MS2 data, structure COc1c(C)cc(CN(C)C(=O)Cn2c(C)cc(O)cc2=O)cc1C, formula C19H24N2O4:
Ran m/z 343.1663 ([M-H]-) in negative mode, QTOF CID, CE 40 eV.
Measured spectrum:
92.0505 16
94.0297 3
95.0143 7
96.0453 10
120.0452 22
122.0247 9
124.0407 13
136.0406 100
137.0482 8
149.0119 9
162.0915 5
164.0351 85
CCS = 176.6
